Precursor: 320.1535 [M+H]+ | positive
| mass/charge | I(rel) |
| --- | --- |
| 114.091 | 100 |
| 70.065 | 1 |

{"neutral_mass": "319.1467", "candidate_formulas": "C15H21N5OS (-1.4 ppm), C9H20F3N5O4 (-1.6 ppm), C12H19F2N5O3 (+2.0 ppm), C16H27Cl2NO (-2.3 ppm), C10H21F4N5S (+2.6 ppm); 16 CHNOPSFCl formulas within 5 ppm", "formula": "C15H21N5OS", "fragments": "114.091 C6H12NO+", "smiles": "Cc1ccc(-c2nnc(SCCN3CCOCC3)n2N)cc1", "instrument": "Orbitrap ID-X", "collision_energy": "30% (normalized)"}
